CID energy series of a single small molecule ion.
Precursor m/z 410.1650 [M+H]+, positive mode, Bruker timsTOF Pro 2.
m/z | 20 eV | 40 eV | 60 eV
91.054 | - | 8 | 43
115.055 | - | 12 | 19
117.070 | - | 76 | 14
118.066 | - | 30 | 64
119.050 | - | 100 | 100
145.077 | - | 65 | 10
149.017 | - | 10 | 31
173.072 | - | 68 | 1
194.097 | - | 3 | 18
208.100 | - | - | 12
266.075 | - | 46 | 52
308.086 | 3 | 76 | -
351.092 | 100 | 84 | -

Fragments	351.092 C18H15N4O2S+; 308.086 C17H14N3OS+; 266.075 C15H12N3S+; 91.054 C7H7+
Formula	C21H23N5O2S
Smiles	Cc1cccc(-c2nnc(SCC(=O)NC(=O)NC(C)C)n2-c2ccccc2)c1
